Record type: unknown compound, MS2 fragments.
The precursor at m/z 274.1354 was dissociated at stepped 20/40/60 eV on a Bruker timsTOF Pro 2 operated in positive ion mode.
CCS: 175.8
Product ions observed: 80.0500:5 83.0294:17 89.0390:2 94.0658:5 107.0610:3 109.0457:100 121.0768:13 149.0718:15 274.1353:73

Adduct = [M+H]+
Formula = C15H16FN3O
Smiles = Cn1cc(C2CC2C(=O)NCc2ccccc2F)cn1
